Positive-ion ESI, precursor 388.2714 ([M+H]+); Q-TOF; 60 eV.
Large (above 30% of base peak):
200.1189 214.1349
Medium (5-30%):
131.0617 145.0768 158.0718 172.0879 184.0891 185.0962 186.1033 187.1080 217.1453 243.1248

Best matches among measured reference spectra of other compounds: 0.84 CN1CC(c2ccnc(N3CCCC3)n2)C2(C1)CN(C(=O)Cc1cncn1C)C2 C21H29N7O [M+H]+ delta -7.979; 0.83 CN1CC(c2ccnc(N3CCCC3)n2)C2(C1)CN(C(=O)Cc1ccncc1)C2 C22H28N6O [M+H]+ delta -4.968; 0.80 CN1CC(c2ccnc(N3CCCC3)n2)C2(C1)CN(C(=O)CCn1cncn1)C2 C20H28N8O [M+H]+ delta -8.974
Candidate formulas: C21H33N5O2 (+1.8 ppm), C18H37ClF3N3 (+3.4 ppm), C16H34ClN9 (+4.0 ppm); 20 CHNOPSFCl formulas within 10 ppm
Formula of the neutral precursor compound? C21H33N5O2
Give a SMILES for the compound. COC(C)(C)CC(=O)N1CC2(CN(C)CC2c2ccnc(N3CCCC3)n2)C1
